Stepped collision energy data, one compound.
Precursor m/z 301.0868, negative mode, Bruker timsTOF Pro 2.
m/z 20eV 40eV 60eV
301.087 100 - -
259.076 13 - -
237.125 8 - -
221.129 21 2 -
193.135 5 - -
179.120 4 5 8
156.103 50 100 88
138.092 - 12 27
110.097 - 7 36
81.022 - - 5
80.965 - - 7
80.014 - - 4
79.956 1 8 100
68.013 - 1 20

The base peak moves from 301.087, C12H17N2O5S-, at the lowest energy to 79.956, O3S-, at the highest.
{"adduct": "[M-H]-", "fragments": "259.076 C10H15N2O4S-; 156.103 C8H14NO2-; 138.092 C8H12NO-; 110.097 C7H12N-; 79.956 O3S-; 68.013 C3H2NO-", "formula": "C12H18N2O5S", "smiles": "O=C(O)CCC1CCCCN1S(=O)(=O)Cc1ccon1"}
